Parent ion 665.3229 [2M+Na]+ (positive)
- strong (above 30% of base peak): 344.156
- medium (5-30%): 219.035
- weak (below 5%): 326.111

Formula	C14H22F3N3O2
Fragments	344.156 C14H22F3N3NaO2+
Smiles	CN(CC(F)(F)F)C(=O)CNC(=O)N1CCC2CCCCC21
Instrument	Bruker timsTOF Pro 2
Collision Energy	stepped 20/40/60 eV
Ccs	246.3
